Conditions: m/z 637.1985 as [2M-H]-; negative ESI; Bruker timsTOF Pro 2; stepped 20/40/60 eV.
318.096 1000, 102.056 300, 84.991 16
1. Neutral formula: C14H16F3NO4
2. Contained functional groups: carboxylic acid, amide, benzene ring, trifluoromethyl
3. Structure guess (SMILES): c1ccc(OC(F)(F)F)c(CCC(=O)NC(C)(C)C(=O)O)c1
